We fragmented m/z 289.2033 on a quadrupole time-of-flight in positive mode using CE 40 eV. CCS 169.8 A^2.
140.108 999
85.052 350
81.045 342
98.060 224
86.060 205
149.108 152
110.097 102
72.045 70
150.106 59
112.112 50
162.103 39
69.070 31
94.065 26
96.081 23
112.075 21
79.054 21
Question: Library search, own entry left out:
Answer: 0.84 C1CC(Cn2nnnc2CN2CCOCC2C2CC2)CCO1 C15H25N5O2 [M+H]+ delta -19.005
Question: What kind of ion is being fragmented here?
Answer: [M+H]+
Question: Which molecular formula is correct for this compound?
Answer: C16H24N4O
Question: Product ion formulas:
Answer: 162.103 C9H12N3+; 140.108 C8H14NO+; 112.112 C7H14N+; 110.097 C7H12N+; 98.060 C5H8NO+; 86.060 C4H8NO+; 72.045 C3H6NO+; 69.070 C5H9+
Question: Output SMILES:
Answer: C1CC1C1COCCN1Cc1nnc(C2CC2)n1C1CC1
Question: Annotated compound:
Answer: 3-cyclopropyl-4-[(4,5-dicyclopropyl-4H-1,2,4-triazol-3-yl)methyl]morpholine
